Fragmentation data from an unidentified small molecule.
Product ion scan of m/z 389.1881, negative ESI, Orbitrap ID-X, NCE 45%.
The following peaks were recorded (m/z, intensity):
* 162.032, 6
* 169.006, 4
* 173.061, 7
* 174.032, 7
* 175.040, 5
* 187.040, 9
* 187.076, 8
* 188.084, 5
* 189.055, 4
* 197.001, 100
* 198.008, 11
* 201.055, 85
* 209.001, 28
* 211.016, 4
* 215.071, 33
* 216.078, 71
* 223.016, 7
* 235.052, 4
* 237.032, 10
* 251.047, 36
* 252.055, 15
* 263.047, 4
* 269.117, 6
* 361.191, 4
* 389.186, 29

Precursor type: [M-H]-
Which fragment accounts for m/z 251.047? C13H12ClO3-
Empirical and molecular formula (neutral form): C23H31ClO3
double_bond_equivalents: 8
Class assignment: Sesquiterpenoids
Contained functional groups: aldehyde, phenol, benzene ring, aryl chloride, prenyl
Canonical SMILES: CC(C)=CCCC(C)=CCCC(C)=CCc1c(O)c(Cl)c(C)c(C=O)c1O
State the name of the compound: Ilicicolin A
